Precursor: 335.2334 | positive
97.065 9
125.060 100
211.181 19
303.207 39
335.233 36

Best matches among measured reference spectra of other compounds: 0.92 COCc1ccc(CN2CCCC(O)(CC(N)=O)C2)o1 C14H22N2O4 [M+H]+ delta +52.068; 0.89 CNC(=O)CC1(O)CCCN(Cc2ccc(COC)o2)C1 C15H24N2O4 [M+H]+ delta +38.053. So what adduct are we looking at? [M+H]+. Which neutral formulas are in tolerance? C19H30N2O3 (+1.4 ppm), C16H31FN2O4 (-2.0 ppm), C13H31N6O2P (+4.5 ppm), C19H30F4 (-6.7 ppm), C15H26N8O (+9.5 ppm); 16 CHNOPSFCl formulas within 10 ppm. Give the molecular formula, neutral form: C19H30N2O3. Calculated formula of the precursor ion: C19H31N2O3+. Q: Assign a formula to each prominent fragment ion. 303.207 C18H27N2O2+; 211.181 C12H23N2O+; 125.060 C7H9O2+. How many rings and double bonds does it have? 6. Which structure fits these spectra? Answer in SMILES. COCc1ccc(CN2CCC(NC(=O)C3CCCCC3)CC2)o1. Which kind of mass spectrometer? Bruker timsTOF Pro 2. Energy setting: 20 eV. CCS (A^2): 185.8.
